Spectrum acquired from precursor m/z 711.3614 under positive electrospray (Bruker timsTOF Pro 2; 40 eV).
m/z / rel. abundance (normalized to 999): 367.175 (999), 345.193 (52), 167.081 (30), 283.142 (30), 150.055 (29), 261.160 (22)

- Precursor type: [2M+Na]+
- Which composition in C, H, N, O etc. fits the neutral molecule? C18H24N4O3
- Which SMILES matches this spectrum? CCOc1ncccc1C(=O)NC1(c2noc(C)n2)CCCCCC1
